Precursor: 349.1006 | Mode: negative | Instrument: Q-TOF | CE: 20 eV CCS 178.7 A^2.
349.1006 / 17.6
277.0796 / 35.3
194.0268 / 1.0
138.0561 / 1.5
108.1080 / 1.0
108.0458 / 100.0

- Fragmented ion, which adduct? [M-H]-
- State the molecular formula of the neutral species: C17H16F2N2O4
- Annotated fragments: 277.0796 C14H11F2N2O2-; 108.0458 C6H6NO-
- Predicted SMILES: O=C(O)CCN(Cc1cccc(F)c1F)C(=O)c1cc(C2CC2)on1
